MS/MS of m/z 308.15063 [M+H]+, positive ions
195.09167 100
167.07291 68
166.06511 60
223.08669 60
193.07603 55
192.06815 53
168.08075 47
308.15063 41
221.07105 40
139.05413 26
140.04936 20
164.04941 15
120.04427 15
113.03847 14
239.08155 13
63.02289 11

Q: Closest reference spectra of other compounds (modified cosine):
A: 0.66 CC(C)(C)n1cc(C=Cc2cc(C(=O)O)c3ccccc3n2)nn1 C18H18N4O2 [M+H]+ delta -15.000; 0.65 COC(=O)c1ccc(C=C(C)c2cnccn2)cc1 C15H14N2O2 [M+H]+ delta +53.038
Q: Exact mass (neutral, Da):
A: 307.1433
Q: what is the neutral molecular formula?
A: C17H17N5O
Q: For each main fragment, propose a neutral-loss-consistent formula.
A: 63.02289 C5H3+
Q: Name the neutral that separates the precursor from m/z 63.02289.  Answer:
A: C12H15N5O
Q: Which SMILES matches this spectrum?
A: CC(C)NC(=O)c1nnn(-c2ccccc2)c1-c1cccnc1
Q: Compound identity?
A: 1-PHENYL-N-(PROPAN-2-YL)-5-(PYRIDIN-3-YL)-1H-1,2,3-TRIAZOLE-4-CARBOXAMIDE
Q: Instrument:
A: Orbitrap ID-X, MSn scans merged into one pseudo-MS2
Q: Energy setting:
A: stepped or merged NCE 20/30/40/60
